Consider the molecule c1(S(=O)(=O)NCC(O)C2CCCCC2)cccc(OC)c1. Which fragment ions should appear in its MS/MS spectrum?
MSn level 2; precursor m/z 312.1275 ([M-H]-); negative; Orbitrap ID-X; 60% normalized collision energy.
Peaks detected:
tall (30-100%) | 171.012 [C7H7O3S-], 186.022 [C7H8NO3S-]
medium (5-30%) | 63.962 [O2S-], 107.037, 122.060, 123.044, 170.999 [C6H5NO3S-]
short (0-5%) | 79.981 [H2NO2S-]
